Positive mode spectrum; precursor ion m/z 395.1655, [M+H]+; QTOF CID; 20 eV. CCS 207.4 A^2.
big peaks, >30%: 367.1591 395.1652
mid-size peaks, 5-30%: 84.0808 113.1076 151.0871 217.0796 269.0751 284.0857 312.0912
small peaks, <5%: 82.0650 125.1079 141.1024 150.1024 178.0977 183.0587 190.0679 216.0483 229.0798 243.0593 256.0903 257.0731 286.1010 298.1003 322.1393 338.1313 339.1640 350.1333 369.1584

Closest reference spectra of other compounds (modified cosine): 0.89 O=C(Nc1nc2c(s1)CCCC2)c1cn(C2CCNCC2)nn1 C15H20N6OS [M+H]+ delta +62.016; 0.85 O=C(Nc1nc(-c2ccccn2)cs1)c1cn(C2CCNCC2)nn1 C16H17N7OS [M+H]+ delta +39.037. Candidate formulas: C20H22N6OS (+1.6 ppm), C22H23ClN4O (+5.5 ppm), C22H20F2N4O (-5.8 ppm), C16H25ClF6N2 (-7.2 ppm), C19H29F3OS2 (-7.5 ppm); 129 CHNOPSFCl formulas within 10 ppm. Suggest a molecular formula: C20H22N6OS. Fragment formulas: 312.0912 C15H14N5OS+; 243.0593 C13H11N2OS+; 217.0796 C12H13N2S+; 84.0808 C5H10N+; 82.0650 C5H8N+. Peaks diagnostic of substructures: 84.0808 = tetrahydropyridinium (piperidine type). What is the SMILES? O=C(Nc1nc(-c2ccc3c(c2)CCC3)cs1)c1cn(C2CCNCC2)nn1.
